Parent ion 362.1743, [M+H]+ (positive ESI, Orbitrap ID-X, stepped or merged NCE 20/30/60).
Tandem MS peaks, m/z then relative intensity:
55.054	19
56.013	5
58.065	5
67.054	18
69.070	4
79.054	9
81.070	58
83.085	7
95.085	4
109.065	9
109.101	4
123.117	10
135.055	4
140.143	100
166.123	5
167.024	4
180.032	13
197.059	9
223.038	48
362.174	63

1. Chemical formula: C18H24ClN5O
2. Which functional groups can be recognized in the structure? urea, pyrazole, pyrimidine, aryl chloride
3. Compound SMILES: O=C(NCCc1cnc2c(Cl)cnn2c1)N1CC(C2CCCCC2)C1
